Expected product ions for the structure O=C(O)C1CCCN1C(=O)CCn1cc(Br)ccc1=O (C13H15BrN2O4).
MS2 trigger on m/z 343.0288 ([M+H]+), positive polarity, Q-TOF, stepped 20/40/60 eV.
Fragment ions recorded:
(70.0658 12) (C4H8N+)
(124.0774 51) (C7H10NO+)
(128.0703 2) (C6H10NO2+)
(152.0723 5) (C8H10NO2+)
(155.9442 2) (C5H3BrN+)
(170.0819 60) (C8H12NO3+)
(173.9557 23) (C5H5BrNO+)
(227.9668 100) (C8H7BrNO2+)
(228.9784 2)
(343.0347 2)
